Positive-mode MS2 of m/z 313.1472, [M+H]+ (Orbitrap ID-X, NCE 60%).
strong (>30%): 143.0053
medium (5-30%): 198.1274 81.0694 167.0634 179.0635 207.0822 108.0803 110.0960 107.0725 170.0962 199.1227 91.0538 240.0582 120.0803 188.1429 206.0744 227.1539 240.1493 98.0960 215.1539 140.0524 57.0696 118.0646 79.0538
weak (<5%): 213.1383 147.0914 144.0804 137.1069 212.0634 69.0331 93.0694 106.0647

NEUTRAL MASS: 312.1409
PRECURSOR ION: C17H21N4S+
FRAGMENTS: 207.0822 C10H13N3S+; 198.1274 C14H16N+; 179.0635 C9H11N2S+; 167.0634 C8H11N2S+; 110.0960 C7H12N+; 108.0803 C7H10N+; 107.0725 C7H9N+; 81.0694 C6H9+
FORMULA: C17H20N4S
RDBE: 10
GROUPS: aniline nitrogen, nitrile, benzene ring
SMILES: Cc1cccc(NC2=NC(=S)N(CC#N)C23CCCCC3)c1
